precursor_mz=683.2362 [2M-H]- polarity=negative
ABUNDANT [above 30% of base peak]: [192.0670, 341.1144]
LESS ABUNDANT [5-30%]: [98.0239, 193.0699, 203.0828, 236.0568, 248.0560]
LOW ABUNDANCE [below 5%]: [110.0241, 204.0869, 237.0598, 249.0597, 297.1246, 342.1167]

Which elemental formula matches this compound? C18H18N2O5. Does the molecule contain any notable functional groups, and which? carboxylic acid, amide, lactam, benzene ring, furan. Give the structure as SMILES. Cc1cc(CNC(=O)C2CC(=O)N(c3ccccc3)C2)oc1C(=O)O. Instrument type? Bruker timsTOF Pro 2. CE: 40 eV. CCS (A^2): 259.7.
